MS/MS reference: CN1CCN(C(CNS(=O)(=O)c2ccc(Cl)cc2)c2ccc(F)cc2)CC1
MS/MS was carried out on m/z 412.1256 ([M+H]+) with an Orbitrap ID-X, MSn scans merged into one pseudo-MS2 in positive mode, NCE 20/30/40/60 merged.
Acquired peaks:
|m/z|интенсивность (%)|отнесение|
|:-:|:-:|:-:|
|44.0495|21.1|C2H6N+|
|57.0134|16.6||
|58.0650|55.1|C3H8N+|
|75.0228|83.0|C6H3+|
|83.0290|39.7||
|101.1072|91.5|C5H13N2+|
|109.0447|99.9|C7H6F+|
|110.9995|13.7|C6H4Cl+|
|122.0399|15.6|C7H5FN+|
|129.0100|28.9||
|136.0557|100.0|C8H7FN+|
|137.0635|73.0||
|139.0056|57.0||
|174.9615|49.4|C6H4ClO2S+|
|312.0256|20.1|C14H12ClFNO2S+|
|412.1255|42.0|C19H24ClFN3O2S+|
